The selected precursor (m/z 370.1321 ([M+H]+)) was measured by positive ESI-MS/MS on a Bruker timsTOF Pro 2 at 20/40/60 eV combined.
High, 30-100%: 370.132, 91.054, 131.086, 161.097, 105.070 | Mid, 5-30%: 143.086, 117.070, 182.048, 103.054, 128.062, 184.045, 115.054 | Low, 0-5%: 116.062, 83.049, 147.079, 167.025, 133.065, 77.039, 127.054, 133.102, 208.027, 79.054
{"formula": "C20H20ClN3O2", "smiles": "Cn1c(NC(=O)C2(c3ccccc3)CCOCC2)nc2cc(Cl)ccc21"}
